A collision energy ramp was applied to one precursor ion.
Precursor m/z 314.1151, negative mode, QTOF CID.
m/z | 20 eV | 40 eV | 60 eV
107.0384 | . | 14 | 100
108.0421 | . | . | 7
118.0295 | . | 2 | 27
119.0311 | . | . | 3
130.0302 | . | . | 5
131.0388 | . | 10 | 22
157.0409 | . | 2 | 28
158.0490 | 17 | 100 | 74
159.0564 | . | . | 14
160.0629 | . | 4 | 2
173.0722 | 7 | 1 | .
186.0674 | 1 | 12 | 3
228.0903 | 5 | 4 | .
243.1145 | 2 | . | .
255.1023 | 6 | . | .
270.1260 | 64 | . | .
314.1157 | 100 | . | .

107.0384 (C6H5NO-) becomes the base peak at high energy, while 314.1157 (C16H16N3O4-) holds that role at low energy.
Adduct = [M-H]-
Fragments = 270.1260 C15H16N3O2-, 186.0674 C10H8N3O-, 158.0490 C9H6N2O-, 157.0409 C9H5N2O-, 107.0384 C6H5NO-
Formula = C16H17N3O4
Smiles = COc1ccc(-n2ccc(CNC(=O)C3CC3C(=O)O)n2)cc1
Name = 2-({[1-(4-methoxyphenyl)-1H-pyrazol-3-yl]methyl}carbamoyl)cyclopropane-1-carboxylic acid
